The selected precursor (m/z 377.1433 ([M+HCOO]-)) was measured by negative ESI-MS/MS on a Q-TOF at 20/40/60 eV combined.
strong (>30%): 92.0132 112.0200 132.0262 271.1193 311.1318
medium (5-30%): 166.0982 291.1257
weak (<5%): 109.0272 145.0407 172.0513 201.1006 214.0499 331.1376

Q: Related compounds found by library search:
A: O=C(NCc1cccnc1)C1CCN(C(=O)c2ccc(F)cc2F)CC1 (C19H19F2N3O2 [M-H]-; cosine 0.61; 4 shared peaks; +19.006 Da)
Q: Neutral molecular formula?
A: C14H19F3N4O2
Q: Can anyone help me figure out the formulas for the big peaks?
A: 311.1318 C14H17F2N4O2-, 112.0200 C5H3FNO-, 92.0132 C5H2NO-
Q: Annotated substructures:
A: amide, pyrrolidine, trifluoromethyl
Q: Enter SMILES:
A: CC(C)COc1cncc(N2CC(C(N)=O)C(C(F)(F)F)C2)n1
